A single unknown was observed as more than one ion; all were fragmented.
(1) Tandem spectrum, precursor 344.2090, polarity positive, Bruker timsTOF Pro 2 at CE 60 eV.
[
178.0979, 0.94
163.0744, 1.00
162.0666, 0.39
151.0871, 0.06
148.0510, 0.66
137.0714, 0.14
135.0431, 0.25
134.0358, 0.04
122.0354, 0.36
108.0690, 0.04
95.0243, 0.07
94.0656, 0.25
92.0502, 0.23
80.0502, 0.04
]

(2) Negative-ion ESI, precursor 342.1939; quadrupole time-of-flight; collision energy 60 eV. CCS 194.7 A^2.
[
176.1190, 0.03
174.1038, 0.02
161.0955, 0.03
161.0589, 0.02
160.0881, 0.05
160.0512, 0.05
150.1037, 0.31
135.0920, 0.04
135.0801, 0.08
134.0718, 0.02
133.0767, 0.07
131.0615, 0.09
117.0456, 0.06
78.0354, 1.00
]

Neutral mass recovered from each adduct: 343.2017 from 344.2090 as [M+H]+, 343.2012 from 342.1939 as [M-H]-.
Which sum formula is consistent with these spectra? C18H25N5O2
Give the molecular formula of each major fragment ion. from the [M-H]- precursor, 150.1037 C8H12N3-; 133.0767 C8H9N2-; 131.0615 C8H7N2-; 117.0456 C7H5N2-; 78.0354 C5H4N-
Suggested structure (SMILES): CC(C)(C)c1ncc(NC(=O)N(CCOC)Cc2cccnc2)cn1
